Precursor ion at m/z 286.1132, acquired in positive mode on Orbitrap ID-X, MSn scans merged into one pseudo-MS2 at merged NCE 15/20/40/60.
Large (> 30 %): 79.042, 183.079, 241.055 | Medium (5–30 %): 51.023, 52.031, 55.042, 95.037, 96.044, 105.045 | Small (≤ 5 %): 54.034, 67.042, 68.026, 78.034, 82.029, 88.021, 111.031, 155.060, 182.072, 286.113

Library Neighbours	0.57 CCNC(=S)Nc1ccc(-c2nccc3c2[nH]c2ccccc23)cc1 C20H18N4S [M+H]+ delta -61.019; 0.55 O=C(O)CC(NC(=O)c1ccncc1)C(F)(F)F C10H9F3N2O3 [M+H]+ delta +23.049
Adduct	[M+H]+
Formula	C14H15N5S
Precursor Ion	C14H16N5S+
Fragments	241.055 C12H9N4S+, 183.079 C11H9N3+, 105.045 C6H5N2+, 79.042 C5H5N+, 78.034 C5H4N+
Neutral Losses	C2H7N (dimethylamine or ethylamine) to 241.055
Name	Dp44mT
Smiles	CN(C)C(=S)NN=C(c1ccccn1)c1ccccn1
